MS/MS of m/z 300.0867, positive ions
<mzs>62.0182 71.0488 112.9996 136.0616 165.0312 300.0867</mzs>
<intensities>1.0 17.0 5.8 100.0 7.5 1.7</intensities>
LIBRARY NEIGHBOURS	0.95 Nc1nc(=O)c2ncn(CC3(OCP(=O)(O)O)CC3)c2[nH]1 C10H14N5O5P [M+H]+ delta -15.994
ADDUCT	[M+H]+
CANDIDATE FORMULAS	C14H15F2NO2S (+0.9 ppm), C10H14N5O4P (+3.6 ppm), C9H10F5N5O (-3.8 ppm), C11H13F4NO4 (+4.5 ppm), C11H22ClNO2S2 (+4.6 ppm); 21 CHNOPSFCl formulas within 5 ppm
FORMULA	C10H14N5O4P
CLASS	Purines and purine derivatives
SMILES	Nc1ncc2ncn(CC3(OCP(=O)(O)O)CC3)c2n1
NAME	Besifovir
INSTRUMENT	Orbitrap ID-X
COLLISION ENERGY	30% (normalized)
